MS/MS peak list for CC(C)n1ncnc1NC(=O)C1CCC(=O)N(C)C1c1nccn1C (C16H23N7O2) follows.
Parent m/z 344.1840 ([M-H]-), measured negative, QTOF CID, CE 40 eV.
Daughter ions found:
  83.037/1.00 C2H3N4-
  344.184/0.42 C16H22N7O2-
  125.084/0.31 C5H9N4-
  218.094/0.27 C11H12N3O2-
  260.115/0.20
  245.117/0.15 C11H13N6O-
  302.137/0.09 C13H16N7O2-
  135.093/0.09 C8H11N2-
  109.016/0.08 C3HN4O-
  161.072/0.06 C9H9N2O-
  84.046/0.06 C4H6NO-
  287.163/0.05 C14H19N6O-
  229.084/0.05 C10H9N6O-
  217.085/0.04 C9H9N6O-
  192.114/0.04 C10H14N3O-
  259.130/0.03 C12H15N6O-
  220.085/0.03 C9H10N5O2-
  190.099/0.03 C10H12N3O-
  179.095/0.02 C8H11N4O-
  262.131/0.02 C12H16N5O2-
